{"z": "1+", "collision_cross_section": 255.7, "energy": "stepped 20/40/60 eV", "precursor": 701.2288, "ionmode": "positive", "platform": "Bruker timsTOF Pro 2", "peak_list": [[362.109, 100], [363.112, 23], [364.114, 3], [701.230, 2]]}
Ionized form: [2M+Na]+
MolecularFormula: C16H16F3N3O2
